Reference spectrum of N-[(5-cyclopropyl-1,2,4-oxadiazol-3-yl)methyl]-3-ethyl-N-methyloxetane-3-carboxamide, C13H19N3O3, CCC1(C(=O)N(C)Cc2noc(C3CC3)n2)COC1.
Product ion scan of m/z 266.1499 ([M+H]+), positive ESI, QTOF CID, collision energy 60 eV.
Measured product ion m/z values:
       mz      Int.       Ion
  65.0392      1.00     C5H5+
  67.0546      0.91     C5H7+
  69.0332      0.86    C4H5O+
  69.0439      0.23   C3H5N2+
  71.0604      0.32
  82.0649      0.42    C5H8N+
  83.0485      0.20    C5H7O+
  93.0567      0.49
  93.0592      0.25    C6H7N+
  96.0819      0.23   C6H10N+
  98.0603      0.79   C5H8NO+
 123.0547      0.90  C6H7N2O+
Ion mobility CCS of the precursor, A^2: 159.3
